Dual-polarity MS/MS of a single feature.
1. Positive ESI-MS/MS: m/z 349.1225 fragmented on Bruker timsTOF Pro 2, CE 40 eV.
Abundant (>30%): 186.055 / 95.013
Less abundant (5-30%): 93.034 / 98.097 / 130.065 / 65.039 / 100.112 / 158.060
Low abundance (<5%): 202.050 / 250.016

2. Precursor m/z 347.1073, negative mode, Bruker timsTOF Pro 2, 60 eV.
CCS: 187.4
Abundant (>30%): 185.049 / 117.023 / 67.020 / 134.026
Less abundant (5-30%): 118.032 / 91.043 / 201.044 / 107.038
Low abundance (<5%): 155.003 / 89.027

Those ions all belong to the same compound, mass 348.1152 from 349.1225 as [M+H]+, 348.1146 from 347.1073 as [M-H]-.
formula	C17H20N2O4S
fragments	from the [M-H]- precursor, 185.049 C11H7NO2-; 118.032 C4H8NOS-; 117.023 C7H3NO-; 91.043 C6H5N-; 67.020 C4H3O-
name	N-{4-[(4-methylpiperidin-1-yl)sulfonyl]phenyl}furan-2-carboxamide
smiles	CC1CCN(S(=O)(=O)c2ccc(NC(=O)c3ccco3)cc2)CC1
